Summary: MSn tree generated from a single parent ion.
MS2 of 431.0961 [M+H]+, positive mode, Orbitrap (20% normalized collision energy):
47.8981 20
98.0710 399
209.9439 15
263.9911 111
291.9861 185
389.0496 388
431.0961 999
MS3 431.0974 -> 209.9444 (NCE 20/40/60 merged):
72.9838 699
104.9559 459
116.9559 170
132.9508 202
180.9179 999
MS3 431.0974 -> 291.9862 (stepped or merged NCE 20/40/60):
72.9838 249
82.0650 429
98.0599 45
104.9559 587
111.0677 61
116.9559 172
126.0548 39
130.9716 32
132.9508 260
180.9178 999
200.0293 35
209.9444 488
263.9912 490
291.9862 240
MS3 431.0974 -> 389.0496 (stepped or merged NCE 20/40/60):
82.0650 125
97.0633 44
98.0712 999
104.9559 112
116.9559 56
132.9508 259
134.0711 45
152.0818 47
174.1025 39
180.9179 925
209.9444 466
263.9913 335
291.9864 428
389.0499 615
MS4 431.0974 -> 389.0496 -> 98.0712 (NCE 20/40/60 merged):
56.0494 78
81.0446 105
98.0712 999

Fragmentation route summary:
C17H24ClN4O3S2+ -(C12H19N3O)-> C5H5ClNO2S2+
C17H24ClN4O3S2+ -(C7H13N3)-> C10H11ClNO3S2+
C17H24ClN4O3S2+ -(C3H6)-> C14H18ClN4O3S2+ -(C10H10ClNO3S2)-> C4H8N3+
Q: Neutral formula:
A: C17H23ClN4O3S2
Q: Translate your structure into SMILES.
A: s1c(Cl)ccc1S(=O)(=O)N1CCC(C(=O)Nc2cc(C)nn2C(C)C)CC1
